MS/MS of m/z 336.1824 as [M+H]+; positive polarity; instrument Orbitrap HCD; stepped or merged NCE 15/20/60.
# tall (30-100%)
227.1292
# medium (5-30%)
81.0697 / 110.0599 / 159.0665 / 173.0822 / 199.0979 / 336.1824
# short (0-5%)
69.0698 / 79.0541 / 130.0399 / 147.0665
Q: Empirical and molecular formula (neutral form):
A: C19H21N5O
Q: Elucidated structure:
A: Cc1cnccc1OCC1CCN(c2ncnc3cnccc23)CC1
